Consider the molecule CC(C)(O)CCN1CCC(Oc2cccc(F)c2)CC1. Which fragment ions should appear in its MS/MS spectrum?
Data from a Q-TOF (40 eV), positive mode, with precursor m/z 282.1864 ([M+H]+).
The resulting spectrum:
(70.0656, 30); (82.0658, 31); (84.0815, 26); (95.0301, 23); (96.0816, 221); (97.0451, 24); (97.0893, 144); (98.0967, 46); (109.0458, 130); (112.1125, 20); (125.0407, 173); (137.0409, 26); (137.0775, 41); (165.0719, 120); (208.1142, 999)
CCS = 169.7
